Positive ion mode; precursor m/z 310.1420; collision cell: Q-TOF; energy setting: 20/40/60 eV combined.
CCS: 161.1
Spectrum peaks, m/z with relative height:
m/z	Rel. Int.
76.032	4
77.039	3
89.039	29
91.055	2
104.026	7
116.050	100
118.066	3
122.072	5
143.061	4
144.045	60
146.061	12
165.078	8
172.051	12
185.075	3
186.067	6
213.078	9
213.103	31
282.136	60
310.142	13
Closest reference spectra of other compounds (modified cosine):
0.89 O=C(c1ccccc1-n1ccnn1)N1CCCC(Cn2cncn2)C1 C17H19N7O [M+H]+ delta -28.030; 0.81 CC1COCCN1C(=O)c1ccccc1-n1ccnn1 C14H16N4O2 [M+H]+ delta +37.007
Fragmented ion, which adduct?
[M+H]+
Proposed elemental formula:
C15H15N7O
Give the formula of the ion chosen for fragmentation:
C15H16N7O+
Which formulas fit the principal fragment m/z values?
172.051 C9H6N3O+, 146.061 C9H8NO+, 144.045 C9H6NO+, 116.050 C8H6N+, 89.039 C7H5+
Note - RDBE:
12
Enter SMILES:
O=C(c1ccccc1-n1ccnn1)N1CCC(n2cncn2)C1
